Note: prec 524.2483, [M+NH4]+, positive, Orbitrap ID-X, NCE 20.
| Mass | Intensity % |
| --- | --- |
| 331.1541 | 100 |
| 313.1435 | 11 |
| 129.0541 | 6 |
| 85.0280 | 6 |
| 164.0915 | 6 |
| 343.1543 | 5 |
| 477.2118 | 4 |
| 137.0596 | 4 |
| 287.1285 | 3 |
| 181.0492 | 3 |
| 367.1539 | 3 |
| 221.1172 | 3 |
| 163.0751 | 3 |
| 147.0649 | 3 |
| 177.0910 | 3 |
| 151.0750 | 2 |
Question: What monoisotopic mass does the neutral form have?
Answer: 506.2152
Question: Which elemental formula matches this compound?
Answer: C26H34O10
Question: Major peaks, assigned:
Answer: 331.1541 C19H23O5+; 313.1435 C19H21O4+; 129.0541 C6H9O3+
Question: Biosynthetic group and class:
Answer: Shikimates and Phenylpropanoids > Lignans
Question: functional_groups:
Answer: alcohol, methoxy, glycoside, benzene ring
Question: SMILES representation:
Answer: c1cc(C2Oc3c(OC)cc(CCCO)cc3C2CO)cc(OC)c1OC1OC(C)C(O)C(O)C1O
Question: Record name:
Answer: Icariside E4
Question: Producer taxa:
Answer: Acer truncatum, Acer saccharum
